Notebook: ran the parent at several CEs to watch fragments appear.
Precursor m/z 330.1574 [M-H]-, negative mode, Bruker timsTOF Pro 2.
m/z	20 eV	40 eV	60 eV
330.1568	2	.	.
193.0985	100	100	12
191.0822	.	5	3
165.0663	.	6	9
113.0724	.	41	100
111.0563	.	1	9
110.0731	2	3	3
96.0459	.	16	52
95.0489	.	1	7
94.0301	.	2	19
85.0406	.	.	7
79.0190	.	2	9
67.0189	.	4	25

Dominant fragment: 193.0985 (C10H13N2O2-) at low energy, 113.0724 (C5H9N2O-) at high energy.
1. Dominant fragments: 193.0985 C10H13N2O2-; 113.0724 C5H9N2O-; 96.0459 C5H6NO-; 94.0301 C5H4NO-; 67.0189 C4H3O-
2. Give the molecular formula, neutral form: C16H21N5O3
3. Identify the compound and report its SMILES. C(NC(=O)C1CCCN1C(=O)Nc1cc(C)nn1C)c1ccco1
4. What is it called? N1-(1,3-dimethyl-1H-pyrazol-5-yl)-N2-[(furan-2-yl)methyl]pyrrolidine-1,2-dicarboxamide
